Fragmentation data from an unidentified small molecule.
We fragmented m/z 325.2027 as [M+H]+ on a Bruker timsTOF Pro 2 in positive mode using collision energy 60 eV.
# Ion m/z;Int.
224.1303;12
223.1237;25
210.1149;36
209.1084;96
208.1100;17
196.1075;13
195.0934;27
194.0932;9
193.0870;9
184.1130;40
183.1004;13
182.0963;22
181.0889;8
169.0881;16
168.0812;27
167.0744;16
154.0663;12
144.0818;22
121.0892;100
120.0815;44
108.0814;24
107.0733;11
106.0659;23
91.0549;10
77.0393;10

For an [M+H]+ ion, the uncharged species has mass 325.2027 - 1.0073 = 324.1954 Da.
Of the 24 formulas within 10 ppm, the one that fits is C19H24N4O (+1.3 ppm, RDBE 10).
Fragment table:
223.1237 C15H15N2+, loss of C4H10N2O
209.1084 C14H13N2+, loss of C5H12N2O
195.0934 C13H11N2+, loss of C6H14N2O
182.0963 C13H12N+, loss of C6H13N3O
144.0818 C10H10N+, loss of C9H15N3O
121.0892 C8H11N+, loss of C11H14N3O
120.0815 C8H10N+, loss of C11H15N3O
108.0814 C7H10N+, loss of C12H15N3O
106.0659 C7H8N+, loss of C12H17N3O
Bond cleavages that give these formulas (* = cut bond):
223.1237 *Cc1cccc(NCc2cc(C)nc(C)c2)c1
209.1084 *c1cccc(NCc2cc(C)nc(C)c2)c1
121.0892 *Cc1cc(C)nc(C)c1
120.0815 *Cc1cc(C)nc(C)c1
Taken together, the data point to Cc1cc(CNc2cccc(CN3CCNC(=O)C3)c2)cc(C)n1 (C19H24N4O).
